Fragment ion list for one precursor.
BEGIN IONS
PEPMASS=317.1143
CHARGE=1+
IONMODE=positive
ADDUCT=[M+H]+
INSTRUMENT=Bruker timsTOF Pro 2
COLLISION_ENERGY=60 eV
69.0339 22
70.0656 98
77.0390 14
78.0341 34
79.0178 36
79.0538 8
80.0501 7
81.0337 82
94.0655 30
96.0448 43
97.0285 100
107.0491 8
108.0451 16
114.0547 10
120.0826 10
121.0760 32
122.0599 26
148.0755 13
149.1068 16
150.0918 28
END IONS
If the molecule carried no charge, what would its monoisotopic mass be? 316.1059. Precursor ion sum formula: C16H17N2O5+. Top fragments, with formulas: 97.0285 C5H5O2+; 96.0448 C5H6NO+; 81.0337 C5H5O+; 79.0178 C5H3O+; 70.0656 C4H8N+. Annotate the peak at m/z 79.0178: C5H3O+. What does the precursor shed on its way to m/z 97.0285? C11H12N2O3. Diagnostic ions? 70.0656 = pyrrolinium (proline/pyrrolidine immonium). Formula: C16H16N2O5. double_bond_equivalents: 10. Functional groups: carboxylic acid; amide; pyridine; pyrrolidine; furan. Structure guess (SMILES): O=C(O)C1CCCN1C(=O)c1ccc(Cn2ccccc2=O)o1.
